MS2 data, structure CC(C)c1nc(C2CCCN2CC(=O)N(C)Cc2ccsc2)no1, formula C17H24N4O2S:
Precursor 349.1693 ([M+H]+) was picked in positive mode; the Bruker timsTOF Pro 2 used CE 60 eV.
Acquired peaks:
strong (>30%): 97.011 [C5H5S+] 82.065 [C5H8N+]
medium (5-30%): 80.049 [C5H6N+] 84.081 [C5H10N+]
weak (<5%): 99.007 70.065 [C4H8N+] 85.011 [C4H5S+] 113.006 124.088 [C6H10N3+] 67.042 [C4H5N+]
CCS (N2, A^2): 183.9
